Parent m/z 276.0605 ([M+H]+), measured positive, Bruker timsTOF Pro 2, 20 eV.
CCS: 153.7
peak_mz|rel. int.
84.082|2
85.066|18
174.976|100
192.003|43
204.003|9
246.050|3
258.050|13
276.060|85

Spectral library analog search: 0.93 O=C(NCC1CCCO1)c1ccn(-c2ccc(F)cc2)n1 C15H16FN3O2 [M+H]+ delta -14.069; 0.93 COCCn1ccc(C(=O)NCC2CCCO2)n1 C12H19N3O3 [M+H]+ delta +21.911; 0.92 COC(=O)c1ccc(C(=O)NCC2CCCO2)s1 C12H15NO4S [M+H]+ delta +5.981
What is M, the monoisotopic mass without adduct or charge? 275.0525
Which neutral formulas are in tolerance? C12H12ClF2NO2 (+2.8 ppm), C13H13N3S2 (-6.8 ppm), C7H12F3N3O3S (-7.0 ppm), C6H15FN3O4PS (+9.9 ppm); 39 CHNOPSFCl formulas within 10 ppm
Composition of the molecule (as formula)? C12H12ClF2NO2
Structure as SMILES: O=C(NCC1CCCO1)c1cc(F)c(F)cc1Cl
